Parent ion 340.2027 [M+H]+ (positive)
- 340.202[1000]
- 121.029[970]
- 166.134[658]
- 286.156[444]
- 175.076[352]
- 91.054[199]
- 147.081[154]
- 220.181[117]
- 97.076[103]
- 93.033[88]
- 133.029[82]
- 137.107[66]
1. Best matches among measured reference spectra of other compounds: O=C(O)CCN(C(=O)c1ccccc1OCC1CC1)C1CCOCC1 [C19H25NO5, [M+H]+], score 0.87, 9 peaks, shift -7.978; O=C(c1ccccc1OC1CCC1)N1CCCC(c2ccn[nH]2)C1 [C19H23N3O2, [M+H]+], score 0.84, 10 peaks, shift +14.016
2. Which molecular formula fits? C20H25N3O2
3. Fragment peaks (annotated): 286.156 C16H20N3O2+, 166.134 C9H16N3+, 121.029 C7H5O2+
4. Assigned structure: Cc1cc(C2CCCN(C(=O)c3ccccc3OC3CCC3)C2)n[nH]1
5. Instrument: Bruker timsTOF Pro 2
6. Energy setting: 20/40/60 eV combined
7. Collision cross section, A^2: 181.8
